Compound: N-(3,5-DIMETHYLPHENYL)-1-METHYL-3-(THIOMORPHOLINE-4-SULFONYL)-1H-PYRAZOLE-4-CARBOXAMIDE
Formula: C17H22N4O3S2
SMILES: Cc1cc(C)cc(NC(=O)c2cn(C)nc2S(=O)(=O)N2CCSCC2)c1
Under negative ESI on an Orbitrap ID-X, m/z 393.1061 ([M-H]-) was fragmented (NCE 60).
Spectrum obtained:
#;m/z;RelativeIntensity %;Ion
1;81.0451;100;
2;58.9954;98;C2H3S-
3;228.1128;35;
4;186.0331;33;
5;77.9648;27;
6;63.9618;23;O2S-
7;64.9696;9;HO2S-
8;120.0811;8;
9;107.0494;5;
